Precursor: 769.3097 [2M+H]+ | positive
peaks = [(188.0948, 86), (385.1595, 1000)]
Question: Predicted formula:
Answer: C21H24N2O3S
Question: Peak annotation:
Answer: 188.0948 C11H12N2O+
Question: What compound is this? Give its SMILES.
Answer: CCc1cc(=O)c2cc(NS(=O)(=O)c3ccc(CC(C)C)cc3)ccc2[nH]1
Question: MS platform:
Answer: Bruker timsTOF Pro 2
Question: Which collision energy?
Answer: stepped 20/40/60 eV
Question: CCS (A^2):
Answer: 280.9
